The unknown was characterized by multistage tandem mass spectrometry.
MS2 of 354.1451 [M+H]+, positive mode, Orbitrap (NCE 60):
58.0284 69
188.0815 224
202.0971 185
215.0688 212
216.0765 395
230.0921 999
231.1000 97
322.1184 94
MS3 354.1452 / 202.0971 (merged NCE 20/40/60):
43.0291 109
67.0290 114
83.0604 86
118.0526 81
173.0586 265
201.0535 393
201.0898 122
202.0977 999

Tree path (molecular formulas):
C19H20N3O4+, minus C8H8O3 gives C11H12N3O+
{"formula": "C19H19N3O4", "smiles": "COc1cccc(Oc2c(C)nc(N)nc2-c2ccc(OC)cc2O)c1", "name": "2-[2-amino-5-(3-methoxyphenoxy)-6-methylpyrimidin-4-yl]-5-methoxyphenol"}
